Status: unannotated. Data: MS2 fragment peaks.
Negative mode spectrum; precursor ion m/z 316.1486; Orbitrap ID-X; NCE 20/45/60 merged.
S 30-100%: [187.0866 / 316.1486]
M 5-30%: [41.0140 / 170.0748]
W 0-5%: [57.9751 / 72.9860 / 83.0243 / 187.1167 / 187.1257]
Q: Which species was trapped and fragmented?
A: [M-H]-
Q: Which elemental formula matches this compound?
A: C17H23N3OS
Q: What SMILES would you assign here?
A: CC(C)(C)Cc1nnc(NC(=O)CCCc2ccccc2)s1
